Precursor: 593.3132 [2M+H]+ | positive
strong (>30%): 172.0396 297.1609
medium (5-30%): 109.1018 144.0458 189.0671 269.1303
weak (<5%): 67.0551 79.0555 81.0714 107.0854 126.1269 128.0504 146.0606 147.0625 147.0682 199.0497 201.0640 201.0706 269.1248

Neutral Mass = 296.1525
Formula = C18H20N2O2
Smiles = C1CCC1(CNC(=O)c1c[nH]c(=O)c2ccccc12)C1CC1
Instrument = Bruker timsTOF Pro 2
Collision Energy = 60 eV
Ccs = 239.4
